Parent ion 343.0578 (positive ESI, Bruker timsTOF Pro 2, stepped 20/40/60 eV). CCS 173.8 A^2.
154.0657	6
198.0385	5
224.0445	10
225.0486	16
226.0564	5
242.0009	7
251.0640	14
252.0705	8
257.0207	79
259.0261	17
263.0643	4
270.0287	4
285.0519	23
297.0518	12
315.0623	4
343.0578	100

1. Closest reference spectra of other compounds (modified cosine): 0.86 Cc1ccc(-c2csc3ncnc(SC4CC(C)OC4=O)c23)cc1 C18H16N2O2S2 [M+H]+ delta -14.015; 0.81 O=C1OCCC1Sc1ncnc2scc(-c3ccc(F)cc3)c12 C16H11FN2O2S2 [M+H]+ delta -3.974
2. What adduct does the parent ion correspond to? [M+H]+
3. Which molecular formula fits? C17H14N2O2S2
4. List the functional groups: lactone, thioether, benzene ring, thiophene, pyrimidine
5. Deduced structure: Cc1ccc(-c2csc3ncnc(SC4CCOC4=O)c23)cc1
